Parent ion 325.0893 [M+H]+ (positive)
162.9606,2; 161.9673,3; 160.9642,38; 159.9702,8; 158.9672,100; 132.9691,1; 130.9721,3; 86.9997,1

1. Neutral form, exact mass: 324.0812
2. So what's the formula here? C14H17ClN4OS
3. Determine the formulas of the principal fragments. 158.9672 C6H4ClOS+
4. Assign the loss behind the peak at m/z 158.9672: C8H14N4
5. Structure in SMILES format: Cc1csc(C(=O)N2CCC(Cn3ccnn3)CC2)c1Cl
6. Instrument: Bruker timsTOF Pro 2
7. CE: 40 eV
8. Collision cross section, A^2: 171.6
